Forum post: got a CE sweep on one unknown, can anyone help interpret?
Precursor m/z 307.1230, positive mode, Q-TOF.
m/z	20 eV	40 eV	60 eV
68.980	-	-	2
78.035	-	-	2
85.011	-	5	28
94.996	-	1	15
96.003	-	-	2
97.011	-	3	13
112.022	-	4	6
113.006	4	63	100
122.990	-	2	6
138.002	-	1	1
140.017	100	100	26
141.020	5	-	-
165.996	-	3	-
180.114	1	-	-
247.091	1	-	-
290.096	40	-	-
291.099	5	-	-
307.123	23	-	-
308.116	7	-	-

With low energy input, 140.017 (C6H6NOS+) is the prominent product ion; with high energy input, 113.006 (C5H5OS+) is.
1. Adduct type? [M+H]+
2. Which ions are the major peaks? 290.096 C14H16N3O2S+; 140.017 C6H6NOS+; 113.006 C5H5OS+; 97.011 C5H5S+; 94.996 C5H3S+; 85.011 C4H5S+
3. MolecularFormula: C14H18N4O2S
4. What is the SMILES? NC(=O)c1csc(CNc2nnc(CC3CCCC3)o2)c1
